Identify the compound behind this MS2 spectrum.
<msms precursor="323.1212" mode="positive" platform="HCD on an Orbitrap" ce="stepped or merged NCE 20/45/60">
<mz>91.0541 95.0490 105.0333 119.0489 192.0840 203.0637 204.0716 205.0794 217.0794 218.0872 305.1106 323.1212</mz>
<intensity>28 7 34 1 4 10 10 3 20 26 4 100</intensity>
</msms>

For [M+H]+ the neutral molecule weighs 323.1212 - 1.0073 = 322.1139.
Accurate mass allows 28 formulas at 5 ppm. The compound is C19H18N2OS (-0.2 ppm, 12 rings plus double bonds).
Proposed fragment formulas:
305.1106 C19H17N2S+, loss of water (H2O)
218.0872 C12H14N2S+, loss of C7H5O
217.0794 C12H13N2S+, loss of C7H6O
204.0716 C11H12N2S+, loss of C8H7O
203.0637 C11H11N2S+, loss of C8H8O
192.0840 C11H14NS+, loss of C8H5NO
105.0333 C7H5O+, loss of C12H14N2S; benzoyl
91.0541 C7H7+, loss of C12H12N2OS
Give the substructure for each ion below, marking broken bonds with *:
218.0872 *CSc1nc(C)c2c(c1C#N)CCCC2
217.0794 *CSc1nc(C)c2c(c1C#N)CCCC2
204.0716 *Sc1nc(C)c2c(c1C#N)CCCC2
203.0637 *Sc1nc(C)c2c(c1C#N)CCCC2
Result: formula C19H18N2OS, SMILES Cc1nc(SCC(=O)c2ccccc2)c(C#N)c2c1CCCC2
